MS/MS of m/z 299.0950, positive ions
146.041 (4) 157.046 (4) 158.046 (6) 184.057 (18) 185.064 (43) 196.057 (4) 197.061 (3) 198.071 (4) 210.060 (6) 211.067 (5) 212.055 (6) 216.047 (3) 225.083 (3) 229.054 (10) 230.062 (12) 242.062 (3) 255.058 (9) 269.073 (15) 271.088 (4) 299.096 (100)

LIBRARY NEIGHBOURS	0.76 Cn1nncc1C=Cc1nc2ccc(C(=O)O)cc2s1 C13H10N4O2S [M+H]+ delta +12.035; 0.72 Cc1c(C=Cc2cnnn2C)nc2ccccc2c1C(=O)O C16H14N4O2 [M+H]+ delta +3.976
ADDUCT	[M+H]+
FORMULA	C15H11FN4O2
FRAGMENTS	184.057 C12H7FN+, 157.046 C11H6F+, 146.041 C9H5FN+
SMILES	Cn1nncc1C=Cc1cc(C(=O)O)c2ccc(F)cc2n1
INSTRUMENT	Bruker timsTOF Pro 2
COLLISION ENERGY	stepped 20/40/60 eV
CCS	174.9
